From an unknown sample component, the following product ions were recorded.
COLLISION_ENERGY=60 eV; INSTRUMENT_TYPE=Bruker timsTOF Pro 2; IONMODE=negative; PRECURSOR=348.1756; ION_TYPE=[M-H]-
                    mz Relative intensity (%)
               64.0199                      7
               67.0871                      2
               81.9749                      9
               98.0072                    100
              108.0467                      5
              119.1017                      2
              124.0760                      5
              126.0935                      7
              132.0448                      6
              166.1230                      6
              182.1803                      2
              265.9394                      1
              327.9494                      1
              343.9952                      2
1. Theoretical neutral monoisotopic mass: 349.1824
2. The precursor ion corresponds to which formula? C18H26N3O2S-
3. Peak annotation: 166.1230 C10H16NO-, 132.0448 C8H6NO-, 126.0935 C7H12NO-, 124.0760 C7H10NO-, 108.0467 C6H6NO-, 98.0072 C4H4NS-, 81.9749 C3NS-, 64.0199 C4H2N-
4. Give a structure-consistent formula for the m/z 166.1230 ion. C10H16NO-
5. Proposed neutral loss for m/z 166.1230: C8H10N2OS
6. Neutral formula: C18H27N3O2S
7. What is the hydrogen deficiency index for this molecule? 7
8. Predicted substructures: amide, thiazole
9. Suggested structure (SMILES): Cc1cnc(C(C)(C)NC(=O)C2CN(C(=O)C3CCCCC3)C2)s1
